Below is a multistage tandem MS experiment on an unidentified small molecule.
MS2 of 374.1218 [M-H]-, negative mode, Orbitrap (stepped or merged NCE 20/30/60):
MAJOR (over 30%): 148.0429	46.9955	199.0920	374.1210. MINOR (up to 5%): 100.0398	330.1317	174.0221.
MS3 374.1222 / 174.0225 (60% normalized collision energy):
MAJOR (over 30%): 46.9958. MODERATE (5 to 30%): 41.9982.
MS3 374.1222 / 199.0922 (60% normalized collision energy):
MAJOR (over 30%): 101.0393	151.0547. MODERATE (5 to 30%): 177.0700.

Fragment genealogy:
C20H21FNO3S-, minus C14H13F gives C6H8NO3S-
C20H21FNO3S-, minus C6H9NO3S gives C14H12F-
1. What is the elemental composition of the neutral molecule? C20H22FNO3S
2. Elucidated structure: CSCCC(NC(=O)C(C)c1ccc(-c2ccccc2)c(F)c1)C(=O)O
3. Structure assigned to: Flurbiprofen L-methionine
